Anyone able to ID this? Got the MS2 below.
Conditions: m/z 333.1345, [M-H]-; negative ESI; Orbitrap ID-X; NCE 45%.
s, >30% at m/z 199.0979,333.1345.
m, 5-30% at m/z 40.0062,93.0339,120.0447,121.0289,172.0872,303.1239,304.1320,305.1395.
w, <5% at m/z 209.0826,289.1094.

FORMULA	C19H18N4O2
SMILES	Cc1ccc(-c2nnc(C)c(NCc3ccc4c(c3)OCO4)n2)cc1
NAME	N-[(2H-1,3-BENZODIOXOL-5-YL)METHYL]-6-METHYL-3-(4-METHYLPHENYL)-1,2,4-TRIAZIN-5-AMINE
